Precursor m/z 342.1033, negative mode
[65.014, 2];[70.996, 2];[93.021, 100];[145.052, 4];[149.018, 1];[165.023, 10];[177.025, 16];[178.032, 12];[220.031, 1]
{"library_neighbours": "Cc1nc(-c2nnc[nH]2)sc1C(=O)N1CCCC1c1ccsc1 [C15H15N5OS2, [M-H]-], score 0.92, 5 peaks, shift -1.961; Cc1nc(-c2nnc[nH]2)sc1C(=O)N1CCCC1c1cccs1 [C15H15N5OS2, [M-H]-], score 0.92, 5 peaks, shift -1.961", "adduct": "[M-H]-", "candidate_formulas": "C16H17N5O2S (+0.8 ppm), C11H23FN3O4PS (-7.3 ppm), C11H15ClFN9O (+9.8 ppm); 70 CHNOPSFCl formulas within 10 ppm", "formula": "C16H17N5O2S", "precursor_ion": "C16H16N5O2S-", "fragments": "177.025 C7H5N4S-, 165.023 C6H5N4S-", "smiles": "COc1ccccc1CCNC(=O)c1sc(-c2nnc[nH]2)nc1C", "instrument": "Bruker timsTOF Pro 2", "collision_energy": "60 eV", "ccs": "184.6"}
